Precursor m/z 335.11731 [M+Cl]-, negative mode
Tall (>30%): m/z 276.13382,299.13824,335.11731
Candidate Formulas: C12H23F3N2OS (-1.4 ppm), C17H20N2O3 (+1.7 ppm), C14H27ClF2S (-3.7 ppm), C9H24N4O5S (+3.9 ppm), C12H21ClN6O (+4.6 ppm); 16 CHNOPSFCl formulas within 5 ppm
Formula: C17H20N2O3
Name: N-[2-(2-ethoxyethoxy)phenyl]-N'-phenylurea
Smiles: CCOCCOc1ccccc1NC(=O)Nc1ccccc1
Instrument: Orbitrap ID-X
Collision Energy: 15% (normalized)
